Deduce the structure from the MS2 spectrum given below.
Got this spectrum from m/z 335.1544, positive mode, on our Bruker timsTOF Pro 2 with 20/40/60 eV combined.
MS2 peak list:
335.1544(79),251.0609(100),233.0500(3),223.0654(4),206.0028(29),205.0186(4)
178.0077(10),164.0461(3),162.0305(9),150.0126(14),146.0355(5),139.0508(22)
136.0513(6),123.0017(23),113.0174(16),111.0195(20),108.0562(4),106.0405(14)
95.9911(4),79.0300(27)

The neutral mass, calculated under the [M+H]+ assumption, is 335.1544 - 1.0073 = 334.1471 Da.
55 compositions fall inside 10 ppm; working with C16H22N4O2S (+2.3 ppm; RDBE 8).
MS2 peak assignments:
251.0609 C10H11N4O2S+, loss of C6H12
206.0028 C8H4N3O2S+, loss of C8H19N
139.0508 C6H7N2O2+, loss of C10H16N2S
123.0017 C5H3N2S+, loss of C11H20N2O2
79.0300 C4H3N2+, loss of C12H20N2O2S
Conclusion: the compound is CCC(CC)CN(CC)C(=O)c1coc(Sc2ncccn2)n1, formula C16H22N4O2S.
